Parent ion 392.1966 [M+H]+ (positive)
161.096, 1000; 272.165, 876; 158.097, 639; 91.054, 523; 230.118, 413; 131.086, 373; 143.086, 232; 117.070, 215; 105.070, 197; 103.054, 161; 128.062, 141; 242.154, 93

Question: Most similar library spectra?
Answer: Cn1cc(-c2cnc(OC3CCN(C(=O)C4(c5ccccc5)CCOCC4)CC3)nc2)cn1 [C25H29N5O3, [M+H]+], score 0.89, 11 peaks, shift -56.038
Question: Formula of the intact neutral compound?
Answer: C23H25N3O3
Question: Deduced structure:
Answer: N#Cc1cccnc1OC1CCN(C(=O)C2(c3ccccc3)CCOCC2)CC1
Question: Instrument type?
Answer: Orbitrap ID-X, MSn scans merged into one pseudo-MS2
Question: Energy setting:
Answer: stepped or merged NCE 15/20/40/60
